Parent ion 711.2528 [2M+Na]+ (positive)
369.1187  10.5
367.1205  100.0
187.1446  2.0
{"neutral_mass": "344.1307", "formula": "C17H20N4O2S", "smiles": "Cc1cc(C(=O)N2CSCC2C(=O)Nc2cccc(C)c2C)[nH]n1", "name": "N-(2,3-dimethylphenyl)-3-(3-methyl-1H-pyrazole-5-carbonyl)-1,3-thiazolidine-4-carboxamide", "instrument": "Bruker timsTOF Pro 2", "collision_energy": "40 eV", "ccs": "259.6"}
